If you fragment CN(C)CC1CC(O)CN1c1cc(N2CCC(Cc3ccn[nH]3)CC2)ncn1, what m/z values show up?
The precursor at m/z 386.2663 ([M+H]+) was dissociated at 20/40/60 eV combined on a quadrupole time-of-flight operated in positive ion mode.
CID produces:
strong (>30%): 341.209 [C18H25N6O+] 386.267 [C20H32N7O+]
medium (5-30%): 205.109 [C10H13N4O+] 259.157 [C14H19N4O+] 313.203 323.199 [C18H23N6+]
weak (<5%): 177.090 187.099 [C10H11N4+] 189.114 [C10H13N4+] 231.125 [C12H15N4O+] 245.141 [C13H17N4O+] 271.167 [C14H19N6+] 283.167 [C15H19N6+]
Collision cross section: 205.1
